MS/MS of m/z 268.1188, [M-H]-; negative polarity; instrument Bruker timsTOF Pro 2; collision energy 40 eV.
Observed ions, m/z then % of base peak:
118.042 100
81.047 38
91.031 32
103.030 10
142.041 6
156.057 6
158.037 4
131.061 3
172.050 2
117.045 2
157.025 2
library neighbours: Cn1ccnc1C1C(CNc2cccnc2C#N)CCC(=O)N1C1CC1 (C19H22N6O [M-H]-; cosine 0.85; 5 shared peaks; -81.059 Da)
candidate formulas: C14H20FNOS (+4.1 ppm), C14H15N5O (-5.9 ppm), C11H24FNOS2 (-8.4 ppm); 15 CHNOPSFCl formulas within 10 ppm
formula: C14H15N5O
precursor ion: C14H14N5O-
fragments: 118.042 C6H4N3-, 91.031 C5H3N2-, 81.047 C4H5N2-
name: 2-{[(2R,3S)-2-(1-methyl-1H-pyrazol-4-yl)oxolan-3-yl]amino}pyridine-4-carbonitrile
smiles: Cn1cc(C2OCCC2Nc2cc(C#N)ccn2)cn1
